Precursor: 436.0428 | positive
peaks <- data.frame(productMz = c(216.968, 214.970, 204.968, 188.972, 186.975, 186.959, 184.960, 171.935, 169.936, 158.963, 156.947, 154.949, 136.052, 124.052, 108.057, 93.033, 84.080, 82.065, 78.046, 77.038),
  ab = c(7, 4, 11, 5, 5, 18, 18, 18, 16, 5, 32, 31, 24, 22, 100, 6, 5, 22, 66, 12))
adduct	[M+H]+
neutral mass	435.0351
formula	C16H22BrNO6S
fragments	184.960 C7H6BrO+; 169.936 C6H3BrO+; 154.949 C6H4Br+; 136.052 C8H8O2+; 124.052 C7H8O2+; 108.057 C7H8O+; 82.065 C5H8N+; 78.046 C6H6+
diagnostic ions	84.080 = tetrahydropyridinium (piperidine type); 77.038 = phenyl
groups	ester; methoxy; sulfonamide; benzene ring; piperidine; aryl bromide
smiles	CCOC(=O)C1CCN(S(=O)(=O)c2cc(OC)c(Br)cc2OC)CC1
instrument	Bruker timsTOF Pro 2
collision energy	60 eV
ccs	188.7
